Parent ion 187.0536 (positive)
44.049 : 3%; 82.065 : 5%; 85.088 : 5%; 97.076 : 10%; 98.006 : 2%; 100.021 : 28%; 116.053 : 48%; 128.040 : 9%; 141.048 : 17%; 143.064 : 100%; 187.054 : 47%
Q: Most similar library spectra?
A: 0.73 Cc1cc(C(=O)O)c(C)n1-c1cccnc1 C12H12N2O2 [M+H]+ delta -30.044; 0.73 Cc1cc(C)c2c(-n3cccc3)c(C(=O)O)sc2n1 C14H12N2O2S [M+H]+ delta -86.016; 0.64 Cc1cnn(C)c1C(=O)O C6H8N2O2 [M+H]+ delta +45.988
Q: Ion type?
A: [M+H]+
Q: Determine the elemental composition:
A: C7H10N2O2S
Q: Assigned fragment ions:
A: 143.064 C6H11N2S+; 141.048 C6H9N2S+; 100.021 C4H6NS+
Q: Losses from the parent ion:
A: CO2 (carbon dioxide) to 143.064; CH2O2 (formic acid (or H2O + CO)) to 141.048
Q: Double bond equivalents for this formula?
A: 4
Q: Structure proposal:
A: CN(C)C(C(=O)O)c1cscn1
Q: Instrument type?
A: Orbitrap ID-X
Q: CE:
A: 20% (normalized)
